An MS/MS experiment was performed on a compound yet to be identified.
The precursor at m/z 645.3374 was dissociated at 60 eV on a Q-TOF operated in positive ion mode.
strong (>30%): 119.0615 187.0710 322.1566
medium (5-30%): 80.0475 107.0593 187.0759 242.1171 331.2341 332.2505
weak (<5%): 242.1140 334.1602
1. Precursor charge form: [2M+Na]+
2. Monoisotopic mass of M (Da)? 311.1746
3. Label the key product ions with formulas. 119.0615 C7H7N2+, 107.0593 C6H7N2+
4. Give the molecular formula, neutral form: C17H21N5O
5. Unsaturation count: 10
6. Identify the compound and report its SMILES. CCn1nc(C)cc1C(=O)Nc1nc2cc(C)ccc2n1CC
